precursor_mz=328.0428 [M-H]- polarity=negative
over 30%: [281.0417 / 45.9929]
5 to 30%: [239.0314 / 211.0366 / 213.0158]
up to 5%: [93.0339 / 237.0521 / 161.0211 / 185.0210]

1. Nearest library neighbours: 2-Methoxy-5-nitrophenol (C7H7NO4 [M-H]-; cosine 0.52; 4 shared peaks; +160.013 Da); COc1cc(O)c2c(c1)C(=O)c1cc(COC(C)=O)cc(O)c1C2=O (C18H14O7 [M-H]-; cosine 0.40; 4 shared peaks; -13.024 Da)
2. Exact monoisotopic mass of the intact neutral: 329.0511
3. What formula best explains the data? C14H10F3NO5
4. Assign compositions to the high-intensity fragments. 281.0417 C14H8F3O3-, 239.0314 C12H6F3O2-, 45.9929 NO2-
5. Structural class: Organic oxygen compounds > Organooxygen compounds > Carbonyl compounds
6. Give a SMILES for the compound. O=C1CCCC(=O)C1C(=O)c1ccc(C(F)(F)F)cc1[N+](=O)[O-]
7. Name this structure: Nitisinone
8. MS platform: Orbitrap ID-X
9. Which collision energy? stepped or merged NCE 15/20/60
